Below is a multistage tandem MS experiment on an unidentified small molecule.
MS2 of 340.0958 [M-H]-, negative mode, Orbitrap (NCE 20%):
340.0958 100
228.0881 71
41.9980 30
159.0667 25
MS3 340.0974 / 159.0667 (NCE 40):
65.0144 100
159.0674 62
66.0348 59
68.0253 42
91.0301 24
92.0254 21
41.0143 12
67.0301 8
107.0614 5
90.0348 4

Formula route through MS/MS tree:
C17H15ClN5O-, minus C9H8ClNO gives C8H7N4-
1. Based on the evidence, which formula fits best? C17H16ClN5O
2. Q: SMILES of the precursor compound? O=C(NCCNc1cc(-n2cccc2)ncn1)c1ccccc1Cl
